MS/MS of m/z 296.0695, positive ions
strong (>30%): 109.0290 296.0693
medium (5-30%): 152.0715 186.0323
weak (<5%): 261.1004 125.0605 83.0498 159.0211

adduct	[M+H]+
neutral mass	295.0611
candidate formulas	C15H10ClN5 (-0.8 ppm), C14H14ClNO4 (+3.7 ppm), C10H12F3N3O2S (+6.7 ppm), C8H15ClN5O3P (+7.2 ppm); 52 CHNOPSFCl formulas within 10 ppm
formula	C14H14ClNO4
fragments	186.0323 C8H9ClNO2+, 152.0715 C8H10NO2+, 109.0290 C6H5O2+
smiles	COc1cc(Cl)c(NC(=O)c2ccoc2C)cc1OC
instrument	Bruker timsTOF Pro 2
collision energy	stepped 20/40/60 eV
ccs	164.9
